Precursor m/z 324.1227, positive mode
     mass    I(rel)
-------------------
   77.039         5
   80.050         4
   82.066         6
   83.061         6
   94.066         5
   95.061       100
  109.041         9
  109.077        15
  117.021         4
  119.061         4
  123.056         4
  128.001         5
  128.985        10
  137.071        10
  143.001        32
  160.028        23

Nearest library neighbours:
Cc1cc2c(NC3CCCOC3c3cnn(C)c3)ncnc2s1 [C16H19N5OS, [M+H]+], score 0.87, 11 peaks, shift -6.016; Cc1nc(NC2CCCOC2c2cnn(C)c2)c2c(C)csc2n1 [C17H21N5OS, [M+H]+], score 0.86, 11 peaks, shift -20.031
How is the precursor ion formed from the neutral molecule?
[M+H]+
So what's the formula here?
C14H18ClN5O2
Which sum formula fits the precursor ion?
C14H19ClN5O2+
Product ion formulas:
160.028 C5H7ClN3O+, 143.001 C5H4ClN2O+, 137.071 C7H9N2O+, 128.985 C4H2ClN2O+, 109.077 C6H9N2+, 95.061 C5H7N2+, 83.061 C4H7N2+, 82.066 C5H8N+
Report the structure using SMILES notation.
COc1ncc(Cl)c(NC2CCCOC2c2cnn(C)c2)n1
Instrument:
Bruker timsTOF Pro 2
Collision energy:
60 eV
CCS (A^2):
170.4
